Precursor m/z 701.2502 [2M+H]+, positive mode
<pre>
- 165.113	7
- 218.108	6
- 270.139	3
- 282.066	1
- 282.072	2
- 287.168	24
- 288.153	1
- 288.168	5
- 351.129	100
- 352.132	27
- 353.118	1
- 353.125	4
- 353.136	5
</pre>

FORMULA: C16H19FN4O2S
FRAGMENTS: 351.129 C16H20FN4O2S+; 165.113 C8H13N4+
SMILES: Cc1ccc(CS(=O)(=O)Nc2ccc(C3CCCN3)nn2)c(F)c1
INSTRUMENT: Bruker timsTOF Pro 2
COLLISION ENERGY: 40 eV
CCS: 249.5
